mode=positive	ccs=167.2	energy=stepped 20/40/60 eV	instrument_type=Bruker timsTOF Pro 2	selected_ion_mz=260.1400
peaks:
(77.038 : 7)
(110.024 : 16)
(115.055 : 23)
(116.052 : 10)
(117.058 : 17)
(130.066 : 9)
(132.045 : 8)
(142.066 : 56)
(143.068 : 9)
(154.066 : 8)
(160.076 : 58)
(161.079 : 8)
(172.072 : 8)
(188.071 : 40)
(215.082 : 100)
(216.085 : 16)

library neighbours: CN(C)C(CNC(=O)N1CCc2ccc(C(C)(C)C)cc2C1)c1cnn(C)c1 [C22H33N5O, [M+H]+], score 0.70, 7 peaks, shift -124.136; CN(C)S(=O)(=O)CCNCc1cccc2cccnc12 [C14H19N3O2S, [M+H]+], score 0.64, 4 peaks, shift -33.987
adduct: [M+H]+
formula: C14H17N3O2
fragments: 215.082 C12H11N2O2+, 160.076 C10H10NO+, 115.055 C9H7+
rdbe: 8
smiles: CCNCc1cccc(NC(=O)c2ncoc2C)c1
